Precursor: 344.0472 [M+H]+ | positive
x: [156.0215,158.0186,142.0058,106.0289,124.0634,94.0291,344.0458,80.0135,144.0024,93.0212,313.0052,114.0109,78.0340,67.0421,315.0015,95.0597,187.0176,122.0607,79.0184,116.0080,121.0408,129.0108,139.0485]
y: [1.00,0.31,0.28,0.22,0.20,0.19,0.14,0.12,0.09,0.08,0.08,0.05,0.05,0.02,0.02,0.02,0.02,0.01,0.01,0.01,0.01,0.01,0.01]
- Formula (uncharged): C13H14ClN3O4S
- Mass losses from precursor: CH5N (methylamine) to 313.0052
- Calculate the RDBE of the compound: 8
- Top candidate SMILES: CNC(=O)c1cc(S(=O)(=O)Nc2ccc(OC)c(Cl)c2)c[nH]1
- MS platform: Bruker timsTOF Pro 2
- Which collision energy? stepped 20/40/60 eV
- CCS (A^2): 177.4
